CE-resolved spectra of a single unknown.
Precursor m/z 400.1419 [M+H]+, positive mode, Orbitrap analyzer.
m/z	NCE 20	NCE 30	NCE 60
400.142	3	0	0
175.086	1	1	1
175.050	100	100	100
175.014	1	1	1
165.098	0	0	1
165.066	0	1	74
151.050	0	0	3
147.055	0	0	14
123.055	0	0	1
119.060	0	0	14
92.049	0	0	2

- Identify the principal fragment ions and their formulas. 175.050 C9H7N2O2+, 147.055 C8H7N2O+, 119.060 C7H7N2+
- Give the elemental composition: C21H22ClN3O3
- 2D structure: Cn1c(=O)[nH]c2ccc(C(=O)NCC3(c4ccccc4Cl)CCOCC3)cc21
